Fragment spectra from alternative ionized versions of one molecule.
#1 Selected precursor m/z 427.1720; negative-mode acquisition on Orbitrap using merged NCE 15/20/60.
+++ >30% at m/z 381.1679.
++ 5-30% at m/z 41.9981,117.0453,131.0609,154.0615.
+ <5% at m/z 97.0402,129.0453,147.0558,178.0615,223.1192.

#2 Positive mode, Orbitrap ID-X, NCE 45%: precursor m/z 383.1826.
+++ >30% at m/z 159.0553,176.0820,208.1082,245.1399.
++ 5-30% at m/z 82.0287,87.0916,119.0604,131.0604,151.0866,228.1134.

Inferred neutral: 382.1738 from 427.1720 as [M+HCOO]-, 382.1753 from 383.1826 as [M+H]+
Formula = C19H22N6O3
Fragments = from the [M+H]+ precursor, 245.1399 C13H17N4O+, 208.1082 C10H14N3O2+, 176.0820 C9H10N3O+, 159.0553 C9H7N2O+, 131.0604 C8H7N2+
Smiles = Cn1c(N2CCC(NC(=O)Cn3cnc4ccccc43)C2)cc(=O)n(C)c1=O
